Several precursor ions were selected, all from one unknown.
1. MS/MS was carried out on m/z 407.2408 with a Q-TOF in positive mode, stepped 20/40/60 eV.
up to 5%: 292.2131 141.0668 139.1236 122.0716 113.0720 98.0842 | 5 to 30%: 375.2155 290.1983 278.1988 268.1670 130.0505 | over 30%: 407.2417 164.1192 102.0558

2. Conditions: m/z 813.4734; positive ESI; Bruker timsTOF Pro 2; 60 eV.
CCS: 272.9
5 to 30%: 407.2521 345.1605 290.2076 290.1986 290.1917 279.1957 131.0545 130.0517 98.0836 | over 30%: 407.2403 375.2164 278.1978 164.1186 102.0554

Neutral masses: 406.2335 from 407.2408 as [M+H]+; 406.2331 from 813.4734 as [2M+H]+.
Which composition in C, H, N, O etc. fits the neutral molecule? C19H30N6O4. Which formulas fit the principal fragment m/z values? from the [2M+H]+ precursor, 407.2403 C19H31N6O4+; 278.1978 C14H24N5O+; 164.1186 C9H14N3+; 102.0554 C4H8NO2+; 98.0836 C5H10N2+. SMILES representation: COC(=O)N(C)CC(=O)N1CCN(C2CCCN(c3cc(C)nn3C)C2=O)CC1.
